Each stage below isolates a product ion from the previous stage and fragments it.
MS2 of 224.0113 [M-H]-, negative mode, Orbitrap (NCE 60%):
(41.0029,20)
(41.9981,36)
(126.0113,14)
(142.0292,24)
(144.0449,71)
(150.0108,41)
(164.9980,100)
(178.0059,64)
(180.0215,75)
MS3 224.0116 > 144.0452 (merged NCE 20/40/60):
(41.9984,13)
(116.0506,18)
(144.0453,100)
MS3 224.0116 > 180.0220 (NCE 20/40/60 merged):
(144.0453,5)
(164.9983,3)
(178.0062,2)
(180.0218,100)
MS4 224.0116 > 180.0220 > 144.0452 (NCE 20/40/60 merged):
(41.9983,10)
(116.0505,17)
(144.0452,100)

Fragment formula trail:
C10H7ClNO3- -(CHClO2)-> C9H6NO-
C10H7ClNO3- -(CO2)-> C9H7ClNO- -(ClH)-> C9H6NO-
Anyone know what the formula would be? C10H8ClNO3
Structure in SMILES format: O=C(O)CC1C(=O)Nc2ccc(Cl)cc21
